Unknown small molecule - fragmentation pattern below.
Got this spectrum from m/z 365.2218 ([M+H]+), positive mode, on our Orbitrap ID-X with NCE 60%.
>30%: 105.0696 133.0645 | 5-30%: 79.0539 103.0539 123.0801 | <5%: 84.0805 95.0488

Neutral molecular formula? C23H28N2O2. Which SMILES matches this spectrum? Cc1cccc(C(=O)NC2(C)CCN(C(=O)c3cccc(C)c3C)C2)c1C.
